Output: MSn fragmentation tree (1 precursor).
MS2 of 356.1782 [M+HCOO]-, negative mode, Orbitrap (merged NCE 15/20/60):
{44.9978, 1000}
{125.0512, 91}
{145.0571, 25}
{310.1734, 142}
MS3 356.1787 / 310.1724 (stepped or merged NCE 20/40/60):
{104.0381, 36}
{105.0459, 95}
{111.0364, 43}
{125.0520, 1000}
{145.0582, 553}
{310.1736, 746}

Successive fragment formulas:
C17H24F2N3O3-, minus CH2O2 gives C16H22F2N3O-
formula: C16H23F2N3O
smiles: Cc1cc(C(F)F)nn1CC(=O)NC(C)C1CC2CCC1C2
